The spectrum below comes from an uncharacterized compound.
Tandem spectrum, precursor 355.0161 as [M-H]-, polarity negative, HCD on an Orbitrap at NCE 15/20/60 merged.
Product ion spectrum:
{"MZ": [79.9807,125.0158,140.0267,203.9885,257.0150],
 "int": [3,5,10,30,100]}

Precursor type [M-H]-; M(neutral) = 355.0161 + 1.0073 = 356.0234 Da.
84 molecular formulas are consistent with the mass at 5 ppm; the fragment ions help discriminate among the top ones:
C14H13ClN2O5S 0.0 ppm, 100%
C13H13N2O6PS +0.5 ppm, 100%
C11H15F2N2O3PS2 +1.1 ppm, 100%
C9H10F2N4O7S -1.3 ppm, 100%
C12H9FN4O6S +1.9 ppm, 100%
Coverage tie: C14H13ClN2O5S and C13H13N2O6PS. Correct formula C14H13ClN2O5S, mass error 0.0 ppm, RDBE 9.
Explained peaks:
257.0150 C10H10ClN2O2S-, loss of C4H2O3
203.9885 C7H7ClNO2S-, loss of C7H5NO3
125.0158 C7H6Cl-, loss of C7H6N2O5S
Structural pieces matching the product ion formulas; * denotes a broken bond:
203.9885 *N(*)S(=O)(=O)c1ccc(Cl)cc1C
125.0158 *c1ccc(Cl)cc1C
Match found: C14H13ClN2O5S / Cc1cc(Cl)ccc1S(=O)(=O)N1CCc2onc(C(=O)O)c2C1
